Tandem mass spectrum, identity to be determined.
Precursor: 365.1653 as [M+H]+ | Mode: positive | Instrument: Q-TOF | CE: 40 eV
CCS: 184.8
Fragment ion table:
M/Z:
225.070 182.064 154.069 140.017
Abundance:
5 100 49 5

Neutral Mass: 364.1569
Fragments: 182.064 C9H12NOS+; 154.069 C8H12NS+; 140.017 C6H6NOS+
Formula: C17H24N4O3S
Smiles: COC1CC(c2nnc(C)o2)N(C(=O)c2sc(CC(C)C)nc2C)C1
